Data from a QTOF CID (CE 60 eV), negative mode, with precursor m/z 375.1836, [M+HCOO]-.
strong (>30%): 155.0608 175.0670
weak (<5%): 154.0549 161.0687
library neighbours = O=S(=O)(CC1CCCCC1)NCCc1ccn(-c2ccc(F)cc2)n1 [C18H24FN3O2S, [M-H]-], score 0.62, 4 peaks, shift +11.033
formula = C18H23FN4O
fragments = 175.0670 C10H8FN2-, 155.0608 C10H7N2-
smiles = Cc1nccn1-c1ccc(CNC(=O)N2CCCC(C)C2)cc1F
name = N-{[3-fluoro-4-(2-methyl-1H-imidazol-1-yl)phenyl]methyl}-3-methylpiperidine-1-carboxamide
